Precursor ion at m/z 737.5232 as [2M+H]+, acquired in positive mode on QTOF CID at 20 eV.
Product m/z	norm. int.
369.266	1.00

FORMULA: C22H32N4O
RDBE: 9
